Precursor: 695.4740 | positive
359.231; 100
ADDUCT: [2M+Na]+
NEUTRAL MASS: 336.2413
FORMULA: C19H32N2O3
FRAGMENTS: 359.231 C19H32N2NaO3+
INSTRUMENT: Bruker timsTOF Pro 2
COLLISION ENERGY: 60 eV
CCS: 261.3
